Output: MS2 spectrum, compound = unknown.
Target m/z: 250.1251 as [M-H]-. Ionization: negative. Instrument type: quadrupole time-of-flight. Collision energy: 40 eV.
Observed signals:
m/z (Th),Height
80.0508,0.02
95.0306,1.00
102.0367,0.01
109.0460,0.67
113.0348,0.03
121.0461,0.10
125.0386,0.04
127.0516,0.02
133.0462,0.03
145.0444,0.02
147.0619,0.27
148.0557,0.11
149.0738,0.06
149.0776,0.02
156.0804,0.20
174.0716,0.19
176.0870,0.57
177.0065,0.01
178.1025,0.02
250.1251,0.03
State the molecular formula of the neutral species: C14H18FNO2. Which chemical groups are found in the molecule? carboxylic acid; tertiary amine; benzene ring; pyrrolidine; aryl fluoride. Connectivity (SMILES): O=C(O)CCN1CCC(Cc2ccc(F)cc2)C1.
